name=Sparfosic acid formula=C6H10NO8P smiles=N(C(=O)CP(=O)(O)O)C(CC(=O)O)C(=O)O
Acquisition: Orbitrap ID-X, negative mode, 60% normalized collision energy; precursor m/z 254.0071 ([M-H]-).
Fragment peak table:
-----
132.0298 ... 3
115.0033 ... 3
94.9900 ... 2
88.0400 ... 12
78.9586 ... 100
76.9793 ... 3
71.0135 ... 3
-----
